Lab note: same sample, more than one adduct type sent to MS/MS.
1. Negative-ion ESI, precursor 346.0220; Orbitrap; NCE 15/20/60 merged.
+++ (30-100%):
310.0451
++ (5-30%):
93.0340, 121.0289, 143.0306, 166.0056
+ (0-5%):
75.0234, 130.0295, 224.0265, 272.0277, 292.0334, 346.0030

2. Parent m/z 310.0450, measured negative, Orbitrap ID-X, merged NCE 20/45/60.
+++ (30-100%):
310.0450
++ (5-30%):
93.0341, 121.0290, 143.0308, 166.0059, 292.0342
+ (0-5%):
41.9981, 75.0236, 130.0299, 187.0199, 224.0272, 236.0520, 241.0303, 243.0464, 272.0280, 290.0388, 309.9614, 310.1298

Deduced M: 311.0526 from 346.0220 as [M+Cl]-, 311.0523 from 310.0450 as [M-H]-.
MolecularFormula: C15H12ClF2NO2. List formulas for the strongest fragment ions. from the [M-H]- precursor, 292.0342 C15H9ClF2NO-, 224.0272 C14H7ClN-, 166.0059 C8H5ClNO-, 121.0290 C7H5O2-, 93.0341 C6H5O-. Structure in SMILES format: c1cc(C)c(NC(=O)c2ccc(OC(F)F)cc2)cc1Cl.
